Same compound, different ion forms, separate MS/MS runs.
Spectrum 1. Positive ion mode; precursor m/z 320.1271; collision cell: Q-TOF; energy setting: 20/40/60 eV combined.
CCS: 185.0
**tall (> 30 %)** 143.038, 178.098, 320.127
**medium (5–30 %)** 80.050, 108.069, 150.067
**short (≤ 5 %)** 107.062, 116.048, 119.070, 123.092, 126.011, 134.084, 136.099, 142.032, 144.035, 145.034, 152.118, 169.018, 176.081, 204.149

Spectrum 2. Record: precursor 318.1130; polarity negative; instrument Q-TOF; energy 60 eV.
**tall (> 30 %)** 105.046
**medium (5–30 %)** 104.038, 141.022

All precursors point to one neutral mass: 319.1198 from 320.1271 as [M+H]+, 319.1203 from 318.1130 as [M-H]-.
{"formula": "C15H18ClN5O", "fragments": "from the [M+H]+ precursor, 178.098 C9H12N3O+; 150.067 C7H8N3O+; 143.038 C6H8ClN2+; 108.069 C6H8N2+; 80.050 C5H6N+", "smiles": "CCNc1cc(CNC(=O)Nc2ccnc(C)c2Cl)ccn1"}
